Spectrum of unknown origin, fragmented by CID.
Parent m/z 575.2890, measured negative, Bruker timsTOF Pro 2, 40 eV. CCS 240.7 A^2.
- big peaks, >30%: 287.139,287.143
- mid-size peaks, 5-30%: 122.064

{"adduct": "[2M-H]-", "formula": "C16H20N2O3", "smiles": "CC(C)c1cc(CNC(=O)CCc2ccc(O)cc2)on1", "name": "3-(4-hydroxyphenyl)-N-{[3-(propan-2-yl)-1,2-oxazol-5-yl]methyl}propanamide"}
